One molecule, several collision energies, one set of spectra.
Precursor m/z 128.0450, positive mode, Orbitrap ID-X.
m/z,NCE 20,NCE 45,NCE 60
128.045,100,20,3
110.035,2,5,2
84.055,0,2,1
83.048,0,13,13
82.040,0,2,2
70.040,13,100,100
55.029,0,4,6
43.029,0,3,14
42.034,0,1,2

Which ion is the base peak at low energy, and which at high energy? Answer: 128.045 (C4H6N3O2+) and 70.040 (C2H4N3+), respectively.
Adduct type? [M+H]+
What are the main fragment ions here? 83.048 C3H5N3+, 70.040 C2H4N3+
Which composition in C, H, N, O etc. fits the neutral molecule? C4H5N3O2
Structure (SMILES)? c1nncn1CC(=O)O
